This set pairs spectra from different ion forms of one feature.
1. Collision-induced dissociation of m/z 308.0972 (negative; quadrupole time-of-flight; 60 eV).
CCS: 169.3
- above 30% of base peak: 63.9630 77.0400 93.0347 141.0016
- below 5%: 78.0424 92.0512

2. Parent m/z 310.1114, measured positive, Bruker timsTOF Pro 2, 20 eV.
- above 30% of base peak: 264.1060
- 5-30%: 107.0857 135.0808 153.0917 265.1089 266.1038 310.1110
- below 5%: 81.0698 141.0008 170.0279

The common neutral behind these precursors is 309.1045 from 308.0972 as [M-H]-; 309.1041 from 310.1114 as [M+H]+.
1. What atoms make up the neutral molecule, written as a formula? C15H19NO4S
2. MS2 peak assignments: from the [M+H]+ precursor, 264.1060 C14H18NO2S+; 153.0917 C9H13O2+; 141.0008 C6H5O2S+; 135.0808 C9H11O+; 107.0857 C8H11+
3. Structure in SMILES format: O=C(O)C1CC2CCCCC2N1S(=O)(=O)c1ccccc1
